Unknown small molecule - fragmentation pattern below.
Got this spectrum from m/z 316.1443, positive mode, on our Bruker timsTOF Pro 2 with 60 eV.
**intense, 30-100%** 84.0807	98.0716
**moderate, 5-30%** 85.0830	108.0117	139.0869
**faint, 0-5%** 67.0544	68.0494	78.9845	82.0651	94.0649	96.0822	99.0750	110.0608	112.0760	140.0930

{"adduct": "[M+H]+", "formula": "C12H21N5O3S", "smiles": "Cc1nc(C)n(C2CCCN(C(=O)CNS(C)(=O)=O)C2)n1"}
